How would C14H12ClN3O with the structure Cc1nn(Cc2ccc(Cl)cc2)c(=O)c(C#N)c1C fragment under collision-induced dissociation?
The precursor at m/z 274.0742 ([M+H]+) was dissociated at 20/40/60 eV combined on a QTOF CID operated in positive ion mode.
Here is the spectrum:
strong (>30%): 125.016
medium (5-30%): 89.039 99.000
CCS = 162.3
